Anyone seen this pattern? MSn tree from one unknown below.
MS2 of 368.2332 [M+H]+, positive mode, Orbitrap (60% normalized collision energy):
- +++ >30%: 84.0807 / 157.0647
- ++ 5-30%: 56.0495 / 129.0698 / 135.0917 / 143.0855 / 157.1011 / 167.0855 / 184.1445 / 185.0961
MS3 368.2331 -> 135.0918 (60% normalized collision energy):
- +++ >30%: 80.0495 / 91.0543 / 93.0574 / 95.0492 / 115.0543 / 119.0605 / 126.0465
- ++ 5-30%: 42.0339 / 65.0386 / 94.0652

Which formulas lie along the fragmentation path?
C22H30N3O2+ -(C14H19NO2)-> C8H11N2+
FORMULA: C22H29N3O2
SMILES: O=C(C1CC12CCCc1ccccc12)N1CCCC(N2CCNCC2=O)C1
